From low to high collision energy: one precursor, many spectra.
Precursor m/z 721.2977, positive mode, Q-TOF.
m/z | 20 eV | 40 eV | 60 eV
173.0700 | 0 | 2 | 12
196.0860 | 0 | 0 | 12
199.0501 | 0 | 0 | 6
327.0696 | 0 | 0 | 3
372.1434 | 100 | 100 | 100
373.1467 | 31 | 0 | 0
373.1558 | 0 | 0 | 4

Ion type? [2M+Na]+. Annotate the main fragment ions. 372.1434 C19H19N5NaO2+. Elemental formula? C19H19N5O2. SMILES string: CC(=O)Nc1ccc(NC(=O)Nc2nn(-c3ccccc3)cc2C)cc1.
